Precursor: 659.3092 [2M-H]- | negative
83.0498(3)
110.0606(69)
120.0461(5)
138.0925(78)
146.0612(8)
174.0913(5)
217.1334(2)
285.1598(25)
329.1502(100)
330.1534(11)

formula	C18H22N2O4
precursor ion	C36H43N4O8-
fragments	329.1502 C18H21N2O4-, 285.1598 C17H21N2O2-, 146.0612 C9H8NO-, 138.0925 C8H12NO-, 110.0606 C6H8NO-
smiles	CC1(C)CN(C(=O)C2CC2)CCN1C(=O)c1cccc(C(=O)O)c1
instrument	Bruker timsTOF Pro 2
collision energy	60 eV
ccs	258.9
